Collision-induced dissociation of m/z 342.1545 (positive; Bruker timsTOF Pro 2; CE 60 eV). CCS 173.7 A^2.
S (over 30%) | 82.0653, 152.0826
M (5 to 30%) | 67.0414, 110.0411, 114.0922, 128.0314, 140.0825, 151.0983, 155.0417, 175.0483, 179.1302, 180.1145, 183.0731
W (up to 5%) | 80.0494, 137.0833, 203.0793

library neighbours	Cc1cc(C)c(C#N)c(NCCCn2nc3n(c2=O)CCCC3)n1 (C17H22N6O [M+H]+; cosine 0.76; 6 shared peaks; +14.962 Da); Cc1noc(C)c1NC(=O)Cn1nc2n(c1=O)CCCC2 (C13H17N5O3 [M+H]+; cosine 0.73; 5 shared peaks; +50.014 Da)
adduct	[M+H]+
neutral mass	341.1463
candidate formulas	C7H20ClF4N9 (+1.7 ppm), C15H18F3N5O (+2.6 ppm), C18H17F2N5 (+5.9 ppm); 43 CHNOPSFCl formulas within 10 ppm
formula	C15H18F3N5O
precursor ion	C15H19F3N5O+
smiles	O=c1n(CCCNc2ncccc2C(F)(F)F)nc2n1CCCC2
